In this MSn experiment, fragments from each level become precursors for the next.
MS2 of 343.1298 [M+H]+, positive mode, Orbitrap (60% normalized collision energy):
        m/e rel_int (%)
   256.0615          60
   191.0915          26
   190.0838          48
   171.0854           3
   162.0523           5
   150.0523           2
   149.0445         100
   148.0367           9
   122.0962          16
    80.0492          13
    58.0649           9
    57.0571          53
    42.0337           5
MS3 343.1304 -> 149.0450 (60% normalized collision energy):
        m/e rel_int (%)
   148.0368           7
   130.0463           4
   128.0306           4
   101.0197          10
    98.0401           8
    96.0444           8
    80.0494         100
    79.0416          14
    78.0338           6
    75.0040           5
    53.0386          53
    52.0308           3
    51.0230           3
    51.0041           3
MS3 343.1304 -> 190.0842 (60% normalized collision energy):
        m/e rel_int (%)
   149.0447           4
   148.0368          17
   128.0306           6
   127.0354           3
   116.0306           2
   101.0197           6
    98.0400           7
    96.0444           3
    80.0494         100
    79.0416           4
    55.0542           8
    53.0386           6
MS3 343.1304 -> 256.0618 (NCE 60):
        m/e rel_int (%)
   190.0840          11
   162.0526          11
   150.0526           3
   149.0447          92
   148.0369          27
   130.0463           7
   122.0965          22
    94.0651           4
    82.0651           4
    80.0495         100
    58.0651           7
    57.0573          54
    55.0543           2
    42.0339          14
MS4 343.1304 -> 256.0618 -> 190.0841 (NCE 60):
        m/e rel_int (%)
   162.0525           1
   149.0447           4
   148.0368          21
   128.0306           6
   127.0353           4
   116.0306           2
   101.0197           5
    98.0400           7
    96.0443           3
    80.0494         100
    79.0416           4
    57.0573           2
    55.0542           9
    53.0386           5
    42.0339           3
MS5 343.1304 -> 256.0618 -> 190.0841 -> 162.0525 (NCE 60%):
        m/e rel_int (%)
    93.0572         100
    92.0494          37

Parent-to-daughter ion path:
C13H22F3N2O3S+ -(C7H16NO3S)-> C6H6F3N+
C13H22F3N2O3S+ -(C4H11NO3S)-> C9H11F3N+
C13H22F3N2O3S+ -(C4H9NO)-> C9H13F3NO2S+ -(H2O2S)-> C9H11F3N+ -(C2H4)-> C7H7F3N+
Molecular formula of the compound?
C13H21F3N2O3S
Proposed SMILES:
CC(C)NC(=O)CN1CC2C(C(F)(F)F)(CCCS2(=O)=O)C1
